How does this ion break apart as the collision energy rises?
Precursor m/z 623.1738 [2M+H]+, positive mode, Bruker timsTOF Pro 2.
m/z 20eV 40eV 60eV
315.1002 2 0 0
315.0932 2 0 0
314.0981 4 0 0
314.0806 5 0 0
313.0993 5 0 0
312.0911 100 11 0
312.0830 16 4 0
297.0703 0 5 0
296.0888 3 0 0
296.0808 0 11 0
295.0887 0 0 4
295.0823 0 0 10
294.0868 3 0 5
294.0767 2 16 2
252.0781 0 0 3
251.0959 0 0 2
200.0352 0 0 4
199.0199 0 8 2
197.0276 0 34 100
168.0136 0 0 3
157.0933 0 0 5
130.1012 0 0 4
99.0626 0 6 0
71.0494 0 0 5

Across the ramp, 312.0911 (C14H18NO5S+) is the base peak at the low end and 197.0276 (C9H9O3S+) at the high end.
Q: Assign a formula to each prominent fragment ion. 312.0911 C14H18NO5S+, 197.0276 C9H9O3S+. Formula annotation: C14H17NO5S. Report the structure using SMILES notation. c1(S(=O)(=O)CC)cccc(C(=O)NC2CC(C(=O)O)C2)c1.
